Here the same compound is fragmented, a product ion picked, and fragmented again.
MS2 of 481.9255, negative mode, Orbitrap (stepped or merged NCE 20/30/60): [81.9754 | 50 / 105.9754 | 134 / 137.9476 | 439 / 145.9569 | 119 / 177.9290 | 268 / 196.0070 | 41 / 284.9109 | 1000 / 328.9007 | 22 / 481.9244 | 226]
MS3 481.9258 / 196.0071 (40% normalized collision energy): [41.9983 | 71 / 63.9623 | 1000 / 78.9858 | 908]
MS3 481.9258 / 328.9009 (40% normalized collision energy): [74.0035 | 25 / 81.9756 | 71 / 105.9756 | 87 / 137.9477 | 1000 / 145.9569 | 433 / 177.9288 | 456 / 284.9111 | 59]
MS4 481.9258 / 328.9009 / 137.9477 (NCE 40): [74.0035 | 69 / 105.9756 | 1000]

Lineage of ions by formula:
C18H10Cl2N3O3S3-, minus C10H4Cl2N2S2 gives C8H6NO3S-
Which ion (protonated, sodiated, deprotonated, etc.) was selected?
[M-H]-
Based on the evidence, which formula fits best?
C18H11Cl2N3O3S3
Proposed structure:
CS(=O)(=O)c1ccc(NC(=O)c2cc(C#N)c(Sc3c(Cl)cncc3Cl)s2)cc1
